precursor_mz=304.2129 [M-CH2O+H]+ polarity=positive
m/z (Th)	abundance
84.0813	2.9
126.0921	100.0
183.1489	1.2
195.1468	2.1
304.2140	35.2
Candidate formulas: C17H27N5O2 (-0.9 ppm), C14H28FN5O3 (-4.3 ppm), C16H32ClN3O2 (-6.4 ppm), C15H26F3N5 (+6.5 ppm), C17H32FNO2S (+7.2 ppm); 10 CHNOPSFCl formulas within 10 ppm. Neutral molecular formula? C17H27N5O2. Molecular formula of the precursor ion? C16H26N5O+. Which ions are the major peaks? 126.0921 C7H12NO+. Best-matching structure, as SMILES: C1C(NCCC(=O)N2CCOCC2)CCCN1c1ccc(C)nn1. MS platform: Bruker timsTOF Pro 2. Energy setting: 20 eV. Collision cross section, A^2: 172.9.
